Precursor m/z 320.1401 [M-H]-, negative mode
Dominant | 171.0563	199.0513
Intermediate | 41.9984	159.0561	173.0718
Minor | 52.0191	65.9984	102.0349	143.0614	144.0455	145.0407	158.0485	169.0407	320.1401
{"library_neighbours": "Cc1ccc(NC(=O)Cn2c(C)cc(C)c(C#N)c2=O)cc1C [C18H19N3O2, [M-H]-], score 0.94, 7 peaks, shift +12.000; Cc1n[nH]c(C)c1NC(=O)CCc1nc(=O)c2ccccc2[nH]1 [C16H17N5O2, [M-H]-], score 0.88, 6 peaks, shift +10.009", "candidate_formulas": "C9H17F2N9O2 (+0.2 ppm), C11H23N5O4S (+0.9 ppm), C19H19N3O2 (-1.1 ppm), C10H21FN7O2P (-1.4 ppm), C8H21F2N5O6 (+4.3 ppm); 17 CHNOPSFCl formulas within 5 ppm", "formula": "C19H19N3O2", "fragments": "199.0513 C11H7N2O2-; 173.0718 C10H9N2O-; 171.0563 C10H7N2O-; 159.0561 C9H7N2O-; 41.9984 CNO-", "groups": "amide, benzene ring, pyrimidine", "smiles": "CCc1ccccc1NC(=O)COc1nc(C)nc2ccccc12", "instrument": "Orbitrap ID-X, MSn scans merged into one pseudo-MS2", "collision_energy": "stepped or merged NCE 20/30/40/60"}
